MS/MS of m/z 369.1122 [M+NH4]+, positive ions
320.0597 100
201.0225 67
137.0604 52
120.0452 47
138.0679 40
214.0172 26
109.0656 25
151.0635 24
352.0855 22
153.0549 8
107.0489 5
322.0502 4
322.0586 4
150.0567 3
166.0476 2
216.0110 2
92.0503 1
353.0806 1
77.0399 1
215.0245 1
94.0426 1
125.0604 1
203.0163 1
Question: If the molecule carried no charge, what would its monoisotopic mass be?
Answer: 351.0777
Question: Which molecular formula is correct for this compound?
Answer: C16H17NO6S
Question: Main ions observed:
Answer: 320.0597 C15H14NO5S+; 201.0225 C8H9O4S+; 137.0604 C8H9O2+
Question: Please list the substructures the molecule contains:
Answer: ester, methoxy, aniline nitrogen, sulfonamide, benzene ring
Question: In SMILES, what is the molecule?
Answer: c1(NS(=O)(=O)c2cc(OC)ccc2OC)cccc(C(=O)OC)c1
Question: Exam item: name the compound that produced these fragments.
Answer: methyl 3-(2,5-dimethoxybenzenesulfonamido)benzoate
Question: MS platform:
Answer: Bruker timsTOF Pro 2
Question: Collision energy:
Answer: 20 eV
Question: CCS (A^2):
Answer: 185.4
